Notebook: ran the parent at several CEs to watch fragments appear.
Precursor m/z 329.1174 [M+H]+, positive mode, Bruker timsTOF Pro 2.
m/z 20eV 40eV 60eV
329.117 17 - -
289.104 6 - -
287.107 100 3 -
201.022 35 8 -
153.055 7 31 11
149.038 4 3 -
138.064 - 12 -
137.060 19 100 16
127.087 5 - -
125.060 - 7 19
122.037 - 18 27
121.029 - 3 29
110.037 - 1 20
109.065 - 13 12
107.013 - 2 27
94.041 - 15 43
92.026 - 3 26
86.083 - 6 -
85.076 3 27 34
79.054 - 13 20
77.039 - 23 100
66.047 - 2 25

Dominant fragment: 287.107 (C12H19N2O4S+) at low energy, 77.039 (C6H5+) at high energy.
Key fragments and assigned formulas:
287.107 C12H19N2O4S+, 201.022 C8H9O4S+, 137.060 C8H9O2+, 125.060 C7H9O2+, 122.037 C7H6O2+, 121.029 C7H5O2+, 109.065 C7H9O+, 94.041 C6H6O+
Formula:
C14H20N2O5S
Putative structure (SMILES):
COc1ccc(S(=O)(=O)N2CCN(C(C)=O)CC2)cc1OC
